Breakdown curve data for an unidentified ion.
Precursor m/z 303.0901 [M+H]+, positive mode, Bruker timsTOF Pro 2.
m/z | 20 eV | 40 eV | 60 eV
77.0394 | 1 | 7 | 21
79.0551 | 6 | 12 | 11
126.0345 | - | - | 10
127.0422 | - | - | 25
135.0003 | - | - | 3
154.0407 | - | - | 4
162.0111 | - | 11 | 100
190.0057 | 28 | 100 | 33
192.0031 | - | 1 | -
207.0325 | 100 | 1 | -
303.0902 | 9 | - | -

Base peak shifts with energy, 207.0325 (C10H8ClN2O+) first, then 162.0111 (C9H5ClN+) at the top of the ramp.
1. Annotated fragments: 207.0325 C10H8ClN2O+, 190.0057 C10H5ClNO+, 162.0111 C9H5ClN+, 127.0422 C9H5N+, 79.0551 C6H7+, 77.0394 C6H5+
2. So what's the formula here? C16H15ClN2O2
3. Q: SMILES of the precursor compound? O=C(NC1C=CC(CO)C1)c1cc(Cl)cc2cccnc12
